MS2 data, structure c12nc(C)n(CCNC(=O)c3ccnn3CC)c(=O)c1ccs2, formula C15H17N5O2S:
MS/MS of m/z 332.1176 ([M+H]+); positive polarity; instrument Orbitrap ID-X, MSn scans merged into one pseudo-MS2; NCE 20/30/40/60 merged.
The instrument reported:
ProductMz	relative abundance %	Ion
166.098	100	C8H12N3O+
95.024	49	C4H3N2O+
167.027	35	C7H7N2OS+
94.040	33	C4H4N3+
138.066	32	C6H8N3O+
193.043	27	C9H9N2OS+
123.055	16	C6H7N2O+
149.017	13	C7H5N2S+
126.001	12
332.118	9	C15H18N5O2S+
42.034	6	C2H4N+
122.071	6	C6H8N3+
45.034	5
192.059	5	C9H10N3S+
54.034	5	C3H4N+
122.006	5
40.018	5	C2H2N+
113.034	4
64.018	3	C4H2N+
98.006	2
